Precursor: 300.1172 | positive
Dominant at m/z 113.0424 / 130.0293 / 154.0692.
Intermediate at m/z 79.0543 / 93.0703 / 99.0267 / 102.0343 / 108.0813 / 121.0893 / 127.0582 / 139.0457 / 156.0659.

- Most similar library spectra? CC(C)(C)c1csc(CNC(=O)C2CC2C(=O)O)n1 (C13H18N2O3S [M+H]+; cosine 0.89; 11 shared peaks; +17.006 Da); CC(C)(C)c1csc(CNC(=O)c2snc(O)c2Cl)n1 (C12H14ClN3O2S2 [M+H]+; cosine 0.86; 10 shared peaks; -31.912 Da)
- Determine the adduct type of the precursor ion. [M+H]+
- Best-fit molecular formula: C16H17N3OS
- Structure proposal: CC(C)(C)c1csc(CNC(=O)c2ccc(C#N)cc2)n1
- Annotated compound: N-[(4-tert-butyl-1,3-thiazol-2-yl)methyl]-4-cyanobenzamide
- Instrument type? Bruker timsTOF Pro 2
- Collision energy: 40 eV
- Collision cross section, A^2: 176.7
